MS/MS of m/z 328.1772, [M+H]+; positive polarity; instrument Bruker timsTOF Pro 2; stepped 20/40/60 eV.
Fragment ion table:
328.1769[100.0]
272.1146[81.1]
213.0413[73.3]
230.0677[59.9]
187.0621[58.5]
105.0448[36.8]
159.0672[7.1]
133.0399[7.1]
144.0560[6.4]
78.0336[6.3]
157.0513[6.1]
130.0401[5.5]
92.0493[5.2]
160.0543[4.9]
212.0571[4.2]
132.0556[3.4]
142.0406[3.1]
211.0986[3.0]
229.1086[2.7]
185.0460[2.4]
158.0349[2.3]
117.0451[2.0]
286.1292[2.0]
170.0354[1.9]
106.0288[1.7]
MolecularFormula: C17H21N5O2
Structure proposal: CCCCn1c(-c2ccccn2)nc2c1c(=O)[nH]c(=O)n2CCC
Any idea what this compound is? 7-butyl-3-propyl-8-(pyridin-2-yl)-2,3,6,7-tetrahydro-1H-purine-2,6-dione
